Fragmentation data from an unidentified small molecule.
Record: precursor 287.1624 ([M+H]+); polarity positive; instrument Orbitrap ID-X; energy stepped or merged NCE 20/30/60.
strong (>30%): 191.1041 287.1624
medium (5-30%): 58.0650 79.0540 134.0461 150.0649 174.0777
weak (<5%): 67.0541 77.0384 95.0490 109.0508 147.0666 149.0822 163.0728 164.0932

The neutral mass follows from [M+H]+ as 287.1624 - 1.0073 = 286.1551 Da.
Of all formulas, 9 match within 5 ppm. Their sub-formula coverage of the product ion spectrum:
C11H19FN6O2 -0.8 ppm, 34%
C16H21F3O +2.4 ppm, 79%
C14H18N6O +3.2 ppm, 100%
The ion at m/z 174.0777 discriminates the candidates: C14H18N6O gives C8H8N5+, while C16H21F3O offers no subformula.
Given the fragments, C14H18N6O is the most plausible formula (+3.2 ppm; RDBE 9).
Main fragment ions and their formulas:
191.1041 C8H11N6+, loss of C6H8O
174.0777 C8H8N5+, loss of C6H11NO
150.0649 C5H6N6+, loss of C9H13O
134.0461 C5H4N5+, loss of C9H15NO
95.0490 C6H7O+, loss of C8H12N6
79.0540 C6H7+, loss of C8H12N6O
58.0650 C3H8N+, loss of C11H11N5O
Which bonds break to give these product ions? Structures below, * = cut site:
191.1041 *n1cnc2c(NC3CC3)nc(N)nc21
174.0777 *c1nc(NC2CC2)c2ncn(*)c2n1
150.0649 *Nc1nc(N)nc2c1ncn2*
134.0461 *c1nc(N)nc2c1ncn2*
Top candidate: abacavir, C14H18N6O, SMILES Nc1nc(NC2CC2)c2ncn(C3C=CC(CO)C3)c2n1
Based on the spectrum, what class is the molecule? Nucleosides, nucleotides, and analogues > Nucleoside and nucleotide analogues > Cyclopentyl nucleosides
